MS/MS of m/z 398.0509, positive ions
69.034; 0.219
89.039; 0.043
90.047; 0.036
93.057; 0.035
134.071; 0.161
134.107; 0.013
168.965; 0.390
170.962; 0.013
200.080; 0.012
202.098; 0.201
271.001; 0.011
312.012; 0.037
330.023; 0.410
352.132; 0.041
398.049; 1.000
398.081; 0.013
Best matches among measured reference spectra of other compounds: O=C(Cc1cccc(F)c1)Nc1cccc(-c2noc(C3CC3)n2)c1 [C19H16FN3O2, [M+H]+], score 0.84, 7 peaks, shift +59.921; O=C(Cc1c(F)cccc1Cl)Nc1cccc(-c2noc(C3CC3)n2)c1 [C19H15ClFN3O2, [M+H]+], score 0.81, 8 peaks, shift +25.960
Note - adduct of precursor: [M+H]+
Suggest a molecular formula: C19H16BrN3O2
Propose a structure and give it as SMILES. N(C(=O)Cc1ccc(Br)cc1)c1cccc(-c2noc(C3CC3)n2)c1
Molecule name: 2-(4-bromophenyl)-N-[3-(5-cyclopropyl-1,2,4-oxadiazol-3-yl)phenyl]acetamide
Instrument: Bruker timsTOF Pro 2
CE: stepped 20/40/60 eV
CCS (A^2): 200.7
